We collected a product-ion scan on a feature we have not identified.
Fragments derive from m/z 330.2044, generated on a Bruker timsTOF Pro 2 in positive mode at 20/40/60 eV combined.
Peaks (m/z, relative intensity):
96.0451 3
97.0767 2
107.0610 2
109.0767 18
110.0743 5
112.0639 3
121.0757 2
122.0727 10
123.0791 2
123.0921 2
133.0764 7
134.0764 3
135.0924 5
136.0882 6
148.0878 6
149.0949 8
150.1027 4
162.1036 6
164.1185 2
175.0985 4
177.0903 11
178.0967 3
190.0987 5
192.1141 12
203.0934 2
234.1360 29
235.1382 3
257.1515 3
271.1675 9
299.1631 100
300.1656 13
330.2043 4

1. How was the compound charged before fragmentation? [M+H]+
2. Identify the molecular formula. C16H23N7O
3. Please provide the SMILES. Cc1c(C2C(NCc3nc(C4CC4)n[nH]3)CC(=O)N2C)cnn1C
